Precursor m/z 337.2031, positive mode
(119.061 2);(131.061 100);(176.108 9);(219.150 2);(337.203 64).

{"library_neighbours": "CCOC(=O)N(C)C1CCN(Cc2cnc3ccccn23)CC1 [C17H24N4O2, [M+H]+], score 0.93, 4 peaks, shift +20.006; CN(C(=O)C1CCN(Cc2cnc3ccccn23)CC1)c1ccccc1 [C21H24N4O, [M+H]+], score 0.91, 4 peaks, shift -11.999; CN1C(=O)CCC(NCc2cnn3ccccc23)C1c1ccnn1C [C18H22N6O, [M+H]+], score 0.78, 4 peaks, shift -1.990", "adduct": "[M+H]+", "formula": "C20H24N4O", "name": "1-({imidazo[1,2-a]pyridin-3-yl}methyl)-N-(2-methoxyphenyl)piperidin-4-amine", "smiles": "C1CN(Cc2cnc3ccccn23)CCC1Nc1ccccc1OC", "instrument": "Bruker timsTOF Pro 2", "collision_energy": "20 eV", "ccs": "191.5"}
